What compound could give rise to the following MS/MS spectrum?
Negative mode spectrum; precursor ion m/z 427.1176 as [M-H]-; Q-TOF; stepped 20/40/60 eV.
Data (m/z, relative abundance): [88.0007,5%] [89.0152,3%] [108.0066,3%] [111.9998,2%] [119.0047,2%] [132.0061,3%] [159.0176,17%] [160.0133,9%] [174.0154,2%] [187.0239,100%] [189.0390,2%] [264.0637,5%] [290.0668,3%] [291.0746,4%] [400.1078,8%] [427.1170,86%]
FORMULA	C17H19F3N6O2S
SMILES	CCN(CC)S(=O)(=O)c1ccc(CNc2ccc3nnc(C(F)(F)F)n3n2)cc1
